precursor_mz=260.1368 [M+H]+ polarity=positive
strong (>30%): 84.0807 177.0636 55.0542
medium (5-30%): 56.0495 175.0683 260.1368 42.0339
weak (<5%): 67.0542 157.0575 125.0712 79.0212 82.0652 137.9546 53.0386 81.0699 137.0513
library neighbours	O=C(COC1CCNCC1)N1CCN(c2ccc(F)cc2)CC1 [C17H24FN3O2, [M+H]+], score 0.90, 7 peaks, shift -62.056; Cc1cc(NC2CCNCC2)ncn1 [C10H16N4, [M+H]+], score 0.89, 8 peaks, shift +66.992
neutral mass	259.1296
candidate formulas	C12H16F3N3 (-0.4 ppm), C7H14FN9O (-3.9 ppm), C9H17F4N3O (-4.8 ppm); 4 CHNOPSFCl formulas within 5 ppm
formula	C12H16F3N3
smiles	CN(c1ccnc(C(F)(F)F)c1)C1CCNCC1
instrument	Orbitrap ID-X
collision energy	merged NCE 20/30/60
